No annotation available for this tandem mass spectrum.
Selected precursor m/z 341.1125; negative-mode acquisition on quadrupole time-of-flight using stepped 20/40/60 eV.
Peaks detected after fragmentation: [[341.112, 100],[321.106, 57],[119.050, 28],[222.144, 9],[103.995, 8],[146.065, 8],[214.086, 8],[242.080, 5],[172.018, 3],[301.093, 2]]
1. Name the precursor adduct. [M-H]-
2. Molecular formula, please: C16H17F3N2O3
3. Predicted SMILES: O=C1CC(C(=O)N2CCc3ccc(O)cc3C2)CN1CC(F)(F)F
4. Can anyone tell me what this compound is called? 4-(7-hydroxy-1,2,3,4-tetrahydroisoquinoline-2-carbonyl)-1-(2,2,2-trifluoroethyl)pyrrolidin-2-one
